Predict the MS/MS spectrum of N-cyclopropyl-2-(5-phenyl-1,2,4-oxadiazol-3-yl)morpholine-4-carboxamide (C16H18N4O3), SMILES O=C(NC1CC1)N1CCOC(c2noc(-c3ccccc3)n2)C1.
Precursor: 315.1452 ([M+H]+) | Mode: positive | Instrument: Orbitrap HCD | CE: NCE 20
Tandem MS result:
272.1396:2 258.0876:48 232.1084:42 129.0659:2 112.0394:2 105.0336:100 86.0601:6
